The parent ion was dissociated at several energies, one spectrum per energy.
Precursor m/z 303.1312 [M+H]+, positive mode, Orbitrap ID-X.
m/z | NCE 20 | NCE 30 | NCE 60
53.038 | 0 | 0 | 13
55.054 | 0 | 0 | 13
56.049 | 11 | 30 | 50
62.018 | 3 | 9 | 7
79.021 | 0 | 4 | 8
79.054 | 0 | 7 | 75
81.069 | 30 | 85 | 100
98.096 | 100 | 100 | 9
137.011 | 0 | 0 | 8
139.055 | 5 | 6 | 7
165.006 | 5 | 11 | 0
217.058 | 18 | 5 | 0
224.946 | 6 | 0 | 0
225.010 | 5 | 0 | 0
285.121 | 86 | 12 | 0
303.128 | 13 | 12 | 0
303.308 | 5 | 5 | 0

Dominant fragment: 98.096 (C6H12N+) at low energy, 81.069 (C6H9+) at high energy.
FRAGMENTS	285.121 C14H16F3N2O+; 217.058 C9H8F3N2O+; 98.096 C6H12N+; 81.069 C6H9+; 79.054 C6H7+; 56.049 C3H6N+; 55.054 C4H7+; 53.038 C4H5+
FORMULA	C14H17F3N2O2
SMILES	C(CC(O)C1CC1)NC(=O)Nc1cccc(C(F)(F)F)c1
